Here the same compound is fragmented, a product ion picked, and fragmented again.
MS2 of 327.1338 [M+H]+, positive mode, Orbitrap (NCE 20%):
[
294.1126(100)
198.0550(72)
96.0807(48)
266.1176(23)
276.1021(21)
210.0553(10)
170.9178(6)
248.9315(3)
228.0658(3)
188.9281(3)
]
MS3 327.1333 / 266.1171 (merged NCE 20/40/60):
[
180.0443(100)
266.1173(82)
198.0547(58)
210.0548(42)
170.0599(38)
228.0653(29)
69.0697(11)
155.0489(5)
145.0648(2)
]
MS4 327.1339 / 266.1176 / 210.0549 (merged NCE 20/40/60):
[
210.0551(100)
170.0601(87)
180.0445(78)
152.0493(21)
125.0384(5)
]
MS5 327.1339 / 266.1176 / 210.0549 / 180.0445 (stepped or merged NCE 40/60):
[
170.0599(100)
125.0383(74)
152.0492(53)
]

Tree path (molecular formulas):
C18H19N2O4+, minus CH3NO2 gives C17H16NO2+, minus C4H8 gives C13H8NO2+, minus CH2O gives C12H6NO+
Write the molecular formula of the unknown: C18H18N2O4
State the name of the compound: scriptaid
SMILES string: O=C(CCCCCN1C(=O)c2cccc3cccc(c23)C1=O)NO
